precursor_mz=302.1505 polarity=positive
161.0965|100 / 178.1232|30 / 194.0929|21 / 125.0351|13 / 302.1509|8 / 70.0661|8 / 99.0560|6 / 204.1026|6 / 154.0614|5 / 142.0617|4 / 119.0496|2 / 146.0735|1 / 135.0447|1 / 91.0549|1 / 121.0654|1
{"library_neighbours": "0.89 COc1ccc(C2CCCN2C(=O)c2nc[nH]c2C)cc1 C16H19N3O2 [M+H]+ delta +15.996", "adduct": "[M+H]+", "formula": "C16H19N3O3", "diagnostic_ions": "70.0661 = pyrrolinium (proline/pyrrolidine immonium)", "smiles": "COc1ccc(C2CCCN2C(=O)Nc2cc(C)on2)cc1", "instrument": "Bruker timsTOF Pro 2", "collision_energy": "20 eV", "ccs": "168.4"}
